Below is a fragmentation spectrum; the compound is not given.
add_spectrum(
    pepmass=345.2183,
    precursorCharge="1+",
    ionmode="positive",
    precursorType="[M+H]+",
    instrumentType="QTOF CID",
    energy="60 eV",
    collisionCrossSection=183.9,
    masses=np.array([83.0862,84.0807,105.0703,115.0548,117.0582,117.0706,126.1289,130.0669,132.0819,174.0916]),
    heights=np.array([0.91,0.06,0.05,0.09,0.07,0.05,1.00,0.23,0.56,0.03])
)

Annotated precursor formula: C20H29N2O3+
Which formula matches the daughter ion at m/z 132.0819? C9H10N+
Elemental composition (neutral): C20H28N2O3
Structural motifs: carboxylic acid; amide; tertiary amine; benzene ring
Which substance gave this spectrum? 2-{3-[cyclohexyl(methyl)amino]propanoyl}-1,2,3,4-tetrahydroisoquinoline-4-carboxylic acid
Putative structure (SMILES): CN(CCC(=O)N1Cc2ccccc2C(C(=O)O)C1)C1CCCCC1
